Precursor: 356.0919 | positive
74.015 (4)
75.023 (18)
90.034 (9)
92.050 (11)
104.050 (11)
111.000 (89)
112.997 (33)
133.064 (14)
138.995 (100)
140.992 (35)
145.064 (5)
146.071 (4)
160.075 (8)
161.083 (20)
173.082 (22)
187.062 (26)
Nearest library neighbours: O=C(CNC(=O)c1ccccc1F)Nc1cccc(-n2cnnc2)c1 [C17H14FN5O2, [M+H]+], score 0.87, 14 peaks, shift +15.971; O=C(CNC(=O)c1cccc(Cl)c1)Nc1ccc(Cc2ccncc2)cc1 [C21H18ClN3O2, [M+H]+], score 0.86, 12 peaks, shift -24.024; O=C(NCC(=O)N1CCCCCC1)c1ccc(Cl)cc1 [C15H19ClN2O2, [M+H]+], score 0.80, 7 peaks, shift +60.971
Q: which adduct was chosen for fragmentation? [M+H]+
Exact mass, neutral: 355.0836
Possible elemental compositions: C12H17ClF3N5S (+0.3 ppm), C14H17N3O6S (+2.3 ppm), C17H14ClN5O2 (+2.9 ppm), C8H15F5N5O3P (+3.8 ppm), C15H18NO7P (+7.1 ppm); 113 CHNOPSFCl formulas within 10 ppm
Determine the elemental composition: C17H14ClN5O2
Major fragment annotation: 187.062 C9H7N4O+, 173.082 C9H9N4+, 161.083 C8H9N4+, 138.995 C7H4ClO+, 111.000 C6H4Cl+
Elucidated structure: c1nncn1-c1cccc(NC(=O)CNC(=O)c2ccccc2Cl)c1
Identified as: 2-[(2-chlorophenyl)formamido]-N-[3-(4H-1,2,4-triazol-4-yl)phenyl]acetamide
Instrument: Bruker timsTOF Pro 2
CE: 60 eV
CCS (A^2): 193.0
